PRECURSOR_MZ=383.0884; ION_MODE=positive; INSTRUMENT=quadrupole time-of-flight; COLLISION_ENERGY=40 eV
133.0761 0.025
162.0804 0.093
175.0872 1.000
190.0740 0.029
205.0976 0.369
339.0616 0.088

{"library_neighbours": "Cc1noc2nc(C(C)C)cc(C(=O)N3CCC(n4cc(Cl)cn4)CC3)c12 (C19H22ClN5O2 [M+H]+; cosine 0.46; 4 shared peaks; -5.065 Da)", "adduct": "[M+H]+", "candidate_formulas": "C17H16F2N2O4S (+3.2 ppm), C20H13ClF2N4 (+3.8 ppm), C12H11FN8O6 (+6.7 ppm); 189 CHNOPSFCl formulas within 10 ppm", "formula": "C17H16F2N2O4S", "smiles": "COCN1C(=O)CCc2cc(NS(=O)(=O)c3ccc(F)cc3F)ccc21", "name": "2,4-difluoro-N-[1-(methoxymethyl)-2-oxo-1,2,3,4-tetrahydroquinolin-6-yl]benzene-1-sulfonamide"}
